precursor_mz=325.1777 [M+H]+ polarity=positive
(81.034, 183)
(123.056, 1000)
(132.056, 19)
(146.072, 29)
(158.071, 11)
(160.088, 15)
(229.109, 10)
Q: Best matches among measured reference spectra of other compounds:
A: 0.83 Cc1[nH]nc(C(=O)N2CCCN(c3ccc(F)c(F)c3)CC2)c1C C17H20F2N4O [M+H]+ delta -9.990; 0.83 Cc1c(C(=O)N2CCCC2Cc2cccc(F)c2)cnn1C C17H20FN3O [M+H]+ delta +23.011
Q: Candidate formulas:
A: C17H20N6O (+1.7 ppm), C14H21FN6O2 (-1.8 ppm), C14H26F2N2O2S (+6.5 ppm), C13H26ClFN4O2 (-7.4 ppm), C14H24N6OS (-8.7 ppm); 34 CHNOPSFCl formulas within 10 ppm
Q: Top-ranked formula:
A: C17H20N6O
Q: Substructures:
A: amide; nitrile; pyridine; pyrazole
Q: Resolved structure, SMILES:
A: Cn1nc(C)cc1C(=O)N1CCCN(c2ncccc2C#N)CC1
Q: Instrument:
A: Bruker timsTOF Pro 2
Q: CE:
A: 40 eV
Q: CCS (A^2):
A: 173.9
